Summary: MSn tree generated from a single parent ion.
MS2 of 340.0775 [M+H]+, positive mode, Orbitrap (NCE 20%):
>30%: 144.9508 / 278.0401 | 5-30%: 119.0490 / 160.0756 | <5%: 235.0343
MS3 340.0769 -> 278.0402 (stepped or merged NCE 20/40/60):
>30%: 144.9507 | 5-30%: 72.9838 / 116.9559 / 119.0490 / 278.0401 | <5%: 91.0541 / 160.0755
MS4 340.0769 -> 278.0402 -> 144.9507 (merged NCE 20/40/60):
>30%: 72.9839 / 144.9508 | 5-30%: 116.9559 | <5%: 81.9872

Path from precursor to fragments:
C16H19ClNO3S+ -(C2H6O2)-> C14H13ClNOS+ -(C9H11N)-> C5H2ClOS+
FORMULA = C16H18ClNO3S
SMILES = Cc1ccc(C(CNC(=O)c2ccc(Cl)s2)OCCO)cc1
